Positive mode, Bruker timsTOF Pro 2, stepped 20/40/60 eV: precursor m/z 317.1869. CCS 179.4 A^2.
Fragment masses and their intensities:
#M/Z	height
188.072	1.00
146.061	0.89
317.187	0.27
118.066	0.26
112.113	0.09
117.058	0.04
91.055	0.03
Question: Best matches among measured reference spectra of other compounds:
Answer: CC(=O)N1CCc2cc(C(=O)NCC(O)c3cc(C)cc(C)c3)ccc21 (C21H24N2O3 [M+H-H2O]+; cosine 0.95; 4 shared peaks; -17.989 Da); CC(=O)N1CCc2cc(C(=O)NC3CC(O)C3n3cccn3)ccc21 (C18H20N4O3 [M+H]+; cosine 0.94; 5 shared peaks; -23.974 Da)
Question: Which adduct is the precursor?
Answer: [M+H]+
Question: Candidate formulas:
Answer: C18H24N2O3 (+2.9 ppm), C18H24F4 (-5.7 ppm), C11H21FN8O2 (+7.8 ppm), C18H27ClF2 (+8.5 ppm); 25 CHNOPSFCl formulas within 10 ppm
Question: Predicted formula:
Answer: C18H24N2O3
Question: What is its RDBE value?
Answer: 8
Question: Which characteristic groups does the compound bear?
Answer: amide; alcohol; benzene ring; pyrrolidine
Question: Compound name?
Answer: 1-{5-[2-ethyl-2-(hydroxymethyl)pyrrolidine-1-carbonyl]-2,3-dihydro-1H-indol-1-yl}ethan-1-one
Question: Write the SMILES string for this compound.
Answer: C(O)C1(CC)CCCN1C(=O)c1ccc2c(c1)CCN2C(C)=O
